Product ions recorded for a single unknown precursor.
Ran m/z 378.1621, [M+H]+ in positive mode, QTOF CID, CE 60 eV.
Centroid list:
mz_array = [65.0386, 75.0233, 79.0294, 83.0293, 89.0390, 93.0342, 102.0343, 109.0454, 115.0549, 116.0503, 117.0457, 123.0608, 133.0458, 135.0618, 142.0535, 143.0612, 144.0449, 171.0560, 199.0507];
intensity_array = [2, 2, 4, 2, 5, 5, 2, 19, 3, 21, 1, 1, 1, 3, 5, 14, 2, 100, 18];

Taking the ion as [M+H]+, the neutral mass is 378.1621 - 1.0073 = 377.1548 Da.
A 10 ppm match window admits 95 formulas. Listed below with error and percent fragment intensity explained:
C17H23F4N3S -0.2 ppm, 100%
C15H20FN9S +0.5 ppm, 100%
C19H21F2N3O3 -0.7 ppm, 100%
C22H20FN3O2 +2.3 ppm, 100%
Fragment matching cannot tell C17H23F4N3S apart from C22H20FN3O2; the correct formula is C22H20FN3O2 (+2.3 ppm, RDBE 14).
What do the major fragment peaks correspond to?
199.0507 C11H7N2O2+, loss of C11H14FN
135.0618 C9H8F+, loss of C13H13N3O2
109.0454 C7H6F+, loss of C15H15N3O2; fluorobenzyl
89.0390 C7H5+, loss of C15H16FN3O2
79.0294 C4H3N2+, loss of C18H18FNO2
Formula C22H20FN3O2 - structure O=C(c1cccc(Oc2cnccn2)c1)N1CCCC1Cc1cccc(F)c1.
